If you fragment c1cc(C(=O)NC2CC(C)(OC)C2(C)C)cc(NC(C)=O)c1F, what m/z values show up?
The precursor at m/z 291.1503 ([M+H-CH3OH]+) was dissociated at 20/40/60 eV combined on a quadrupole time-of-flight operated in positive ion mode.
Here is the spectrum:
83.029 6
90.034 11 C6H4N+
95.086 6 C7H11+
110.040 38 C6H5FN+
138.036 17 C7H5FNO+
152.051 6 C8H7FNO+
180.046 100 C9H7FNO2+
197.073 5 C9H10FN2O2+
291.150 16 C16H20FN2O2+
